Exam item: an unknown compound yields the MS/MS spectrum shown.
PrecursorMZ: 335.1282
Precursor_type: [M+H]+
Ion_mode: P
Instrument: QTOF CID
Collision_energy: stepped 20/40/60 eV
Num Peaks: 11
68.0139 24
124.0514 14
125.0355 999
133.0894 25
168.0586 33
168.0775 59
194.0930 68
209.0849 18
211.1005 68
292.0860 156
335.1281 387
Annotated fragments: 292.0860 C14H15ClN3O2+, 211.1005 C11H16ClN2+, 194.0930 C9H12N3O2+, 168.0775 C7H10N3O2+, 168.0586 C9H11ClN+, 125.0355 C5H5N2O2+
Loss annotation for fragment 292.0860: C2H5N
Which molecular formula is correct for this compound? C16H19ClN4O2
From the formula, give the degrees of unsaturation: 9
Anyone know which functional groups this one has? amide, phenol, aniline nitrogen, benzene ring, piperazine, pyrazole, aryl chloride
Canonical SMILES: Cc1c(Cl)cccc1N1CCN(C(=O)c2cc(O)n(C)n2)CC1
